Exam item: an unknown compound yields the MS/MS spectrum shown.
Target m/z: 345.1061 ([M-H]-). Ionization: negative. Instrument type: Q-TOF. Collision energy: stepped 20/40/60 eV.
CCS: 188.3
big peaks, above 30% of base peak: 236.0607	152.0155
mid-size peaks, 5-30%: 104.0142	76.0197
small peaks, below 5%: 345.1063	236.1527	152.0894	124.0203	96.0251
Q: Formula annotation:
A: C18H16F2N2O3
Q: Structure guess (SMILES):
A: O=C1CCC(C(=O)Nc2ccc(OCc3cccc(F)c3)c(F)c2)N1
